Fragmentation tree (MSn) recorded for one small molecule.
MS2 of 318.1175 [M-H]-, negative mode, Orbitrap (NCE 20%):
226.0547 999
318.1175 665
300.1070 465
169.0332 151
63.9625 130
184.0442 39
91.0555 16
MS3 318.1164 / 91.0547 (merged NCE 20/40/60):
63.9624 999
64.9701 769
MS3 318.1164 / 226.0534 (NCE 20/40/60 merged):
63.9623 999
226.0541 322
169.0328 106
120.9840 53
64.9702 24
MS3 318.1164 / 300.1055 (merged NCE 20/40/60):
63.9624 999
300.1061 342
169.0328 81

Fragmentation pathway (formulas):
C17H20NO3S-, minus C10H13NO3S gives C7H7-
C17H20NO3S-, minus C7H8 gives C10H12NO3S-
C17H20NO3S-, minus H2O gives C17H18NO2S-
formula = C17H21NO3S
smiles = Cc1cccc(CS(=O)(=O)NCC(O)Cc2ccccc2)c1
